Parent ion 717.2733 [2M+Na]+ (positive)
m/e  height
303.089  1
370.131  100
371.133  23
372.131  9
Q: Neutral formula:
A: C16H21N5O2S
Q: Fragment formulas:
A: 370.131 C16H21N5NaO2S+
Q: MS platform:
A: Bruker timsTOF Pro 2
Q: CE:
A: 40 eV
Q: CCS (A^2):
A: 259.7
